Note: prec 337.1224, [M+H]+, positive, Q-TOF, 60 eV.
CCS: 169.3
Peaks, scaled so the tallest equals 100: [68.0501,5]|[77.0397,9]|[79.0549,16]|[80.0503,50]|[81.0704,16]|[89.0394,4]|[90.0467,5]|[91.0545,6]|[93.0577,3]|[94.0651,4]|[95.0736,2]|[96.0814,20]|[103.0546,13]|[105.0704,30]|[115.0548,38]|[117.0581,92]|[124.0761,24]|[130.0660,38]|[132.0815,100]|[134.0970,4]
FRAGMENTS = 132.0815 C9H10N+, 130.0660 C9H8N+, 117.0581 C8H7N+, 115.0548 C9H7+, 80.0503 C5H6N+
FORMULA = C16H20N2O4S
SMILES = O=C(O)C1CC2CCC1N2S(=O)(=O)N1CCc2ccccc2C1
